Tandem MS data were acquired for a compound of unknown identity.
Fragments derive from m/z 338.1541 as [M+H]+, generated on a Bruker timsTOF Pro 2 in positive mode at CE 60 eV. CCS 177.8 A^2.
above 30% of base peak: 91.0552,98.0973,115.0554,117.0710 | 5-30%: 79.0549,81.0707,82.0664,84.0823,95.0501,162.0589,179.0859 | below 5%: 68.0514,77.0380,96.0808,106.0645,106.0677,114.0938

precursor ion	C16H24N3O3S+
diagnostic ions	91.0552 = benzyl/tropylium; 84.0823 = tetrahydropyridinium (piperidine type)
formula	C16H23N3O3S
rdbe	7
smiles	NS(=O)(=O)CC1CCN(C(=O)NC2Cc3ccccc3C2)CC1
name	N-(2,3-dihydro-1H-inden-2-yl)-4-(sulfamoylmethyl)piperidine-1-carboxamide
